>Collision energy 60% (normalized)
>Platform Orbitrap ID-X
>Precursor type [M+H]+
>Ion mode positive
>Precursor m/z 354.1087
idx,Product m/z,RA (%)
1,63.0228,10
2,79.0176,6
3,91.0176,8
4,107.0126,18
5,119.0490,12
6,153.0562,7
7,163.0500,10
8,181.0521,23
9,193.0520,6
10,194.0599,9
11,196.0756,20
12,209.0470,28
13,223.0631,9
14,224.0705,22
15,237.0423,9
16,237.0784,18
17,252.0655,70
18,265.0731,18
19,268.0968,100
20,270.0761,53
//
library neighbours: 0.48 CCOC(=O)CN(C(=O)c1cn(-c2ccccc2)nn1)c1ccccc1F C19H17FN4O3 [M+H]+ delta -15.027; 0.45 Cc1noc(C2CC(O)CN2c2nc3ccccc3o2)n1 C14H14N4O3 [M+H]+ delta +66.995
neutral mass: 353.1012
candidate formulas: C18H15N3O5 (+0.7 ppm), C14H19F3NO4P (+3.0 ppm), C14H22F2NO3PS (-3.4 ppm), C11H18ClF2N7S (+3.8 ppm); 45 CHNOPSFCl formulas within 5 ppm
formula: C18H15N3O5
precursor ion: C18H16N3O5+
fragments: 119.0490 C8H7O+, 107.0126 C6H3O2+, 91.0176 C6H3O+, 79.0176 C5H3O+, 63.0228 C5H3+
smiles: COc1cccc(-c2c(C(=O)O)nnn2-c2ccc3c(c2)OCCO3)c1
